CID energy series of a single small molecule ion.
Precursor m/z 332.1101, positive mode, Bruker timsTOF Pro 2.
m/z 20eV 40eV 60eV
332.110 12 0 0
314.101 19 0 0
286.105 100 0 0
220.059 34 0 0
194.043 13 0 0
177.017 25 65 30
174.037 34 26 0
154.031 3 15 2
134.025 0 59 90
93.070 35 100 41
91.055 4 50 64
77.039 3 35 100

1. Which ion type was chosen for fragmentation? [M+H]+
2. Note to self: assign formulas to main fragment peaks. 314.101 C15H15F3NO3+, 286.105 C14H15F3NO2+, 220.059 C9H9F3NO2+, 194.043 C7H7F3NO2+, 93.070 C7H9+, 91.055 C7H7+
3. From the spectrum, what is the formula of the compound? C15H16F3NO4
4. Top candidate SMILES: Cc1occ(C(F)(F)F)c1C(=O)NC1CC2CC(C(=O)O)CC21
